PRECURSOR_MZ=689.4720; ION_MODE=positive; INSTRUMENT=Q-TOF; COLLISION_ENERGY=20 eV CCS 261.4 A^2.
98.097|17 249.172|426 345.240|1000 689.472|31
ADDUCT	[2M+H]+
FORMULA	C18H28N6O
SMILES	CCn1cc(CNC(=O)N2CCCCCC2c2c(C)n[nH]c2C)cn1
